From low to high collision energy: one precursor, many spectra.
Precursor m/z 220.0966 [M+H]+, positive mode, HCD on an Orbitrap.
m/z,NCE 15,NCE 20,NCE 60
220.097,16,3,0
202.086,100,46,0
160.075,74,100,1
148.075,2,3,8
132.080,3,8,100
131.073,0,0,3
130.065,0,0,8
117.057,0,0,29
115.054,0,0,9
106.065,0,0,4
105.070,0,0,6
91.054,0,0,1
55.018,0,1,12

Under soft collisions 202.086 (C12H12NO2+) leads; under hard collisions 132.080 (C9H10N+) leads.
Main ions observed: 202.086 C12H12NO2+, 160.075 C10H10NO+, 132.080 C9H10N+, 117.057 C8H7N+, 55.018 C3H3O+
Molecular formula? C12H13NO3
Identify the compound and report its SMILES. O=C(O)CCN1C(=O)CCc2ccccc21
